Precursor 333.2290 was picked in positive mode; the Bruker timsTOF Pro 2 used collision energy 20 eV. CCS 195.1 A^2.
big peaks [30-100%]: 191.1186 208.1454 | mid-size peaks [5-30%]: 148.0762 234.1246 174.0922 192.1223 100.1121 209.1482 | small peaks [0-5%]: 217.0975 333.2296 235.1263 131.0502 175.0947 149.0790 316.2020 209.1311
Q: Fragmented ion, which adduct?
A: [M+H]+
Q: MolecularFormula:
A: C18H28N4O2
Q: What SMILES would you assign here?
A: CC(N)c1ccc(C(=O)NCCNC(=O)NC2CCCCC2)cc1
Q: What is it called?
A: 4-(1-aminoethyl)-N-{2-[(cyclohexylcarbamoyl)amino]ethyl}benzamide
